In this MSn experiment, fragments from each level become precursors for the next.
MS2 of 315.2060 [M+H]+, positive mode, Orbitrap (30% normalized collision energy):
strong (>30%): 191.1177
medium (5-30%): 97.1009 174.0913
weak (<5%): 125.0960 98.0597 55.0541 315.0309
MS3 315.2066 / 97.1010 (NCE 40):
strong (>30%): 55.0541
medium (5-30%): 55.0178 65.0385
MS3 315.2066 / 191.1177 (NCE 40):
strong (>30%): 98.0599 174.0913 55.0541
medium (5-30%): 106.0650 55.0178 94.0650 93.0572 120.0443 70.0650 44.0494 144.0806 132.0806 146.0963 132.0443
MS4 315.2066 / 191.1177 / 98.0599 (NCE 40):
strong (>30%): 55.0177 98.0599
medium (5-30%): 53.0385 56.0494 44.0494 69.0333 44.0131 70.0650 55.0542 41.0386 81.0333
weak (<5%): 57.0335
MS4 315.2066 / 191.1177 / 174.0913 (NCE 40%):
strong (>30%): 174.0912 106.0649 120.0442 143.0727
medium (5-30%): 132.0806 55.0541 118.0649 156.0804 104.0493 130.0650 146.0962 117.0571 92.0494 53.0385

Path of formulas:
C19H27N2O2+, minus C12H14N2O2 gives C7H13+
C19H27N2O2+, minus C8H12O gives C11H15N2O+, minus C6H7N gives C5H8NO+
C19H27N2O2+, minus C8H12O gives C11H15N2O+, minus H3N gives C11H12NO+
formula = C19H26N2O2
smiles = O=C(CC1CCCCC1)NCC1CC(=O)N(c2ccccc2)C1
